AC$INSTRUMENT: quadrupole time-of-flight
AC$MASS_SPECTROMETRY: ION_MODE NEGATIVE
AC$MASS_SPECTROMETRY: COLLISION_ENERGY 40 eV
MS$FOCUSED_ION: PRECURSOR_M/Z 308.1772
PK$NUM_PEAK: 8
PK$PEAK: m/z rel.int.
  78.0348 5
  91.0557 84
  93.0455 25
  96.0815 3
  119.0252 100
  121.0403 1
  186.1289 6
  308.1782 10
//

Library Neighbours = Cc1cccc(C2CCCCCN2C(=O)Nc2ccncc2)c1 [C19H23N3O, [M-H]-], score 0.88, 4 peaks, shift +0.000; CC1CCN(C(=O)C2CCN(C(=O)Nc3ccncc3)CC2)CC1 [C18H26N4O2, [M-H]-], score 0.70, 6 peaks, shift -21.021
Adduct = [M-H]-
Formula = C19H23N3O
Smiles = Cc1ccc(C2C(C)CCCN2C(=O)Nc2ccncc2)cc1
